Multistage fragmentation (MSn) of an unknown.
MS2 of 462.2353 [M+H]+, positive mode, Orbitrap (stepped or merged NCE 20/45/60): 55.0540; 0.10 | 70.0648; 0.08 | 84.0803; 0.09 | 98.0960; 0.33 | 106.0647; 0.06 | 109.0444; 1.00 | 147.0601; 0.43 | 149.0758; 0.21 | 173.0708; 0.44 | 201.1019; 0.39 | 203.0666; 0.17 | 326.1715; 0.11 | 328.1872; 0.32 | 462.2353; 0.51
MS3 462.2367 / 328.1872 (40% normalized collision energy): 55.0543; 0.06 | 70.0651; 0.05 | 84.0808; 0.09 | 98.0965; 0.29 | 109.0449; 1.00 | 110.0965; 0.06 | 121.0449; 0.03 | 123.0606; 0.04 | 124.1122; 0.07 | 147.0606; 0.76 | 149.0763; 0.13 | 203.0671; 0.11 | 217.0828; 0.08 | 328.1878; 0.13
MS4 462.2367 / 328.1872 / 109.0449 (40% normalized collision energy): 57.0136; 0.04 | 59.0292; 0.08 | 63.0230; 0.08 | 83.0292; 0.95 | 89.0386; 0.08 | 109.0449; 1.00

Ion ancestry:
C28H30F2N3O+, minus C7H6N2O gives C21H24F2N+, minus C14H18FN gives C7H6F+
1. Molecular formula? C28H29F2N3O
2. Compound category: Diphenylmethanes
3. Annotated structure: c1cccc2c1[nH]c(=O)n2C1CCN(CCCC(c2ccc(F)cc2)c2ccc(F)cc2)CC1
4. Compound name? pimozide
